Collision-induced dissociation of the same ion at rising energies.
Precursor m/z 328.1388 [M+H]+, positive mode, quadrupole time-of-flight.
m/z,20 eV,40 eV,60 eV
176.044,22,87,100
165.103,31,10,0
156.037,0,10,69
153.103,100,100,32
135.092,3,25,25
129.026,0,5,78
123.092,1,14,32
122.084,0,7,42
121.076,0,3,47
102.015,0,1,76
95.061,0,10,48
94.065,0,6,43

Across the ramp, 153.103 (C8H13N2O+) is the base peak at the low end and 176.044 (C6H5F3N3+) at the high end.
1. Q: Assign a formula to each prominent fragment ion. 176.044 C6H5F3N3+; 165.103 C9H13N2O+; 153.103 C8H13N2O+; 135.092 C8H11N2+; 129.026 C5H3F2N2+; 123.092 C7H11N2+; 121.076 C7H9N2+; 95.061 C5H7N2+
2. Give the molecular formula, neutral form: C14H16F3N5O
3. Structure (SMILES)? Cn1cc(C2OCCC2CNc2nccc(C(F)(F)F)n2)cn1
